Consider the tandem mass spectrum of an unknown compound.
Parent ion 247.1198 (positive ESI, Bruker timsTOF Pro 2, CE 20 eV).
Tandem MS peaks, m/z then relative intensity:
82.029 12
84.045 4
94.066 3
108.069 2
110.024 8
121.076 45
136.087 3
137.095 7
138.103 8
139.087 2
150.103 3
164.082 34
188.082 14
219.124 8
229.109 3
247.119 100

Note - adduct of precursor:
[M+H]+
Elemental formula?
C12H14N4O2
What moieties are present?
amide; aniline nitrogen; pyridine
In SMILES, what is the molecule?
Cc1cc(C(=O)Nc2cccc(N(C)C)n2)on1
